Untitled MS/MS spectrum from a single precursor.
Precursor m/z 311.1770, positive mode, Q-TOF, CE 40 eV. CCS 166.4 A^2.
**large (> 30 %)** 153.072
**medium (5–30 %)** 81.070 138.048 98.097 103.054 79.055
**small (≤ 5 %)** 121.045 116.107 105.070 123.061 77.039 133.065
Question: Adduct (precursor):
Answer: [M+H]+
Question: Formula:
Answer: C16H23FN2O3
Question: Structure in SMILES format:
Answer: c1cc(CCNC(=O)NCC2CCC(O)C2)cc(OC)c1F
